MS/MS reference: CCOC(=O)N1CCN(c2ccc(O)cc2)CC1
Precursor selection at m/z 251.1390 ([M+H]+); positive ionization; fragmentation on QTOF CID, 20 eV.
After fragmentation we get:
FAINT [up to 5%]:
88.040 [C3H6NO2+] 162.092 [C10H12NO+] 178.110 [C10H14N2O+] 222.101 [C11H14N2O3+] 223.107 [C11H15N2O3+]
MODERATE [5 to 30%]:
134.060 [C8H8NO+] 135.069 [C8H9NO+] 136.076 [C8H10NO+] 180.066
INTENSE [over 30%]:
179.118 [C10H15N2O+] 205.098 [C11H13N2O2+] 251.140 [C13H19N2O3+]
